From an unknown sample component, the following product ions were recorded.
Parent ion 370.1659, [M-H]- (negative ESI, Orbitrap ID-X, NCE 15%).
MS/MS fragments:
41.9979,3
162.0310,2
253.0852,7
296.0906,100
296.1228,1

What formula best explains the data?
C21H25NO5
Functional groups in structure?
carboxylic acid, carbamate, benzene ring
Molecule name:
Boc-Tyr(Bzl)-OH
Which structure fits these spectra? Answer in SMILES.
O=C(O)C(Cc1ccc(OCc2ccccc2)cc1)NC(=O)OC(C)(C)C
